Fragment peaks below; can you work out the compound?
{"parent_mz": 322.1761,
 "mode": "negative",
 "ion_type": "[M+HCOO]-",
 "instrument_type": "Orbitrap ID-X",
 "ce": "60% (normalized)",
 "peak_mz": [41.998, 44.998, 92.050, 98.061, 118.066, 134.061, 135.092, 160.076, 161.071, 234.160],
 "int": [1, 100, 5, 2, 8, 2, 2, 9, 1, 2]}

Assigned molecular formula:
C15H23N3O2
Structure, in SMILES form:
CNCCCC(=O)NC(C)c1cccc(NC(C)=O)c1
